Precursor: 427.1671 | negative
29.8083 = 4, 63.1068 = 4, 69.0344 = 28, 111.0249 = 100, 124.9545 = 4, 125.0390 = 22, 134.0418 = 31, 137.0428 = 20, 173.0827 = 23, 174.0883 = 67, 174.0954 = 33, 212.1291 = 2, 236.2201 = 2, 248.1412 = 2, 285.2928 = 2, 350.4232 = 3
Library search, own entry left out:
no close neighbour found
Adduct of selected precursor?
[M+HCOO]-
Neutral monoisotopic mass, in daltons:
382.1693
Molecular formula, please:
C22H23FN2O3
Which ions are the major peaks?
134.0418 C8H5FN-, 111.0249 C6H4FO-, 69.0344 C4H5O-
Sum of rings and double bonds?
12
Substructures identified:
amide; benzene ring; aryl fluoride
Any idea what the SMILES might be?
O=C(Cc1ccc(NC(=O)C2CC2)cc1)NC1CCCOc2c(F)cccc21
Instrument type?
Bruker timsTOF Pro 2
Energy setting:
60 eV
CCS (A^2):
280.2
